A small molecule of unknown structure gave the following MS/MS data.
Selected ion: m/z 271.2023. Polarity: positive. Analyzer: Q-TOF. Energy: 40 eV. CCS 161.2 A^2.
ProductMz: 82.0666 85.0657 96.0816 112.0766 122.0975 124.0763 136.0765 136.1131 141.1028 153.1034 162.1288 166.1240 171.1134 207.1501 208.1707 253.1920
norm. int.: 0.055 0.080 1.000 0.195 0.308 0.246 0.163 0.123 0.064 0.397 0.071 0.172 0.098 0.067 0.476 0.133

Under [M+H]+, neutral M equals 271.2023 - 1.0073 = 270.1950 Da.
Got 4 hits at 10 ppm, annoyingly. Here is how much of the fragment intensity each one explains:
C14H26N2O3 +2.5 ppm, 90%
C12H23FN6 -6.7 ppm, 56%
C14H26F4 -7.6 ppm, 0%
C7H23FN8O2 +8.2 ppm, 39%
m/z 153.1034 unexplained by C12H23FN6; explained by C14H26N2O3 as C8H13N2O+.
Selected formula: C14H26N2O3 (error +2.5 ppm, RDBE 3).
Fragment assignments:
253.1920 C14H25N2O2+, loss of water (H2O)
208.1707 C13H22NO+, loss of CH5NO2
166.1240 C10H16NO+, loss of C4H11NO2
153.1034 C8H13N2O+, loss of C6H14O2
136.0765 C8H10NO+, loss of C6H17NO2
124.0763 C7H10NO+, loss of C7H17NO2
122.0975 C8H12N+, loss of C6H15NO3
112.0766 C6H10NO+, loss of C8H17NO2
96.0816 C6H10N+, loss of C8H17NO3
The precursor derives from 2-{1-[(3-ethoxycyclobutyl)methyl]-3-hydroxypiperidin-3-yl}acetamide (C14H26N2O3), SMILES CCOC1CC(CN2CCCC(O)(CC(N)=O)C2)C1.
